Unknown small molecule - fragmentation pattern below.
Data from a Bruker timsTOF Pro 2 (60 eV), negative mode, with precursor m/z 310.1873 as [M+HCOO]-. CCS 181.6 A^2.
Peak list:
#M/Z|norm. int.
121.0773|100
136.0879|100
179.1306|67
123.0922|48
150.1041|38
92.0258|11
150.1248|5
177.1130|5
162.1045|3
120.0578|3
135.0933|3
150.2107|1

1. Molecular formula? C13H23N5O
2. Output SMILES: O=C(NCCNc1ccnc(C(C)C)n1)NC(C)C
3. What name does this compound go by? 3-(propan-2-yl)-1-(2-{[2-(propan-2-yl)pyrimidin-4-yl]amino}ethyl)urea
